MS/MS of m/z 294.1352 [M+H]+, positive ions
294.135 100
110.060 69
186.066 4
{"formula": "C16H15N5O", "groups": "amide; pyridine; pyrazole", "smiles": "c1cnc(C)cc1NC(=O)c1cncc(-c2cnn(C)c2)c1", "instrument": "Orbitrap ID-X", "collision_energy": "20% (normalized)"}
